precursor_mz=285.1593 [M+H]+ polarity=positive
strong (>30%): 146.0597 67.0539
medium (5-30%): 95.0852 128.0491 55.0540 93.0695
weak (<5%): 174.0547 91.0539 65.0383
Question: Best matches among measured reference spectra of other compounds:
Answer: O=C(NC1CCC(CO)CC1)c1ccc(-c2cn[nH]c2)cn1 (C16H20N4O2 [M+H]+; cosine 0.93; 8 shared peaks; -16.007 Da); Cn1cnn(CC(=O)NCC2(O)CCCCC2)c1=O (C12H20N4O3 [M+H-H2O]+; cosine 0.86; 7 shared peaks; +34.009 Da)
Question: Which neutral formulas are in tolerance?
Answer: C14H24ClF3 (+0.6 ppm), C17H20N2O2 (-1.6 ppm), C10H17FN8O (+3.8 ppm), C10H20N8S (-4.0 ppm), C12H23F3N2S (-4.9 ppm); 11 CHNOPSFCl formulas within 5 ppm
Question: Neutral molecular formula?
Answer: C17H20N2O2
Question: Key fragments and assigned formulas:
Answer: 128.0491 C9H6N+; 95.0852 C7H11+; 93.0695 C7H9+; 67.0539 C5H7+; 55.0540 C4H7+
Question: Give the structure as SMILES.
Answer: C1CCCC(O)(CNC(=O)c2ccc3ccccc3n2)C1
Question: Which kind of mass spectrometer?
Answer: Orbitrap ID-X
Question: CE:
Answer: NCE 60
